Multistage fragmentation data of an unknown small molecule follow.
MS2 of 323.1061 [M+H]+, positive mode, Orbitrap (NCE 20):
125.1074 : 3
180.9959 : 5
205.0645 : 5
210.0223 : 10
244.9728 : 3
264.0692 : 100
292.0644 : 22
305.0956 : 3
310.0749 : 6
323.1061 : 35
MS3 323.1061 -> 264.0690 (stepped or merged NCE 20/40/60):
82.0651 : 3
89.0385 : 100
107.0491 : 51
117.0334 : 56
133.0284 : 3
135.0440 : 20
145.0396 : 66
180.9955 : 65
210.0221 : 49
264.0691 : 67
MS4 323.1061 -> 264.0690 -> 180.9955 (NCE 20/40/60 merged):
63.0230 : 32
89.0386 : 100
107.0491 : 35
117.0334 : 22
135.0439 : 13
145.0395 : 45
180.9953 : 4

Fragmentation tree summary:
C15H19N2O4S+ -(C2H5NO)-> C13H14NO3S+ -(C5H9N)-> C8H5O3S+
Formula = C15H18N2O4S
Smiles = CNC(=O)C1CCCN(S(=O)(=O)c2cccc3ccoc23)C1
